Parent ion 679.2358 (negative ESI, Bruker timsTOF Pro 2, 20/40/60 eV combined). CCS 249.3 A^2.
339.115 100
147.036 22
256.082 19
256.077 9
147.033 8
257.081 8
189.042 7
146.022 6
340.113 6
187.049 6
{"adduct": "[2M-H]-", "formula": "C19H17FN2O3", "smiles": "c1(C)noc(C)c1NC(=O)c1cccc(OCc2ccc(F)cc2)c1", "name": "N-(3,5-dimethyl-1,2-oxazol-4-yl)-3-[(4-fluorophenyl)methoxy]benzamide"}
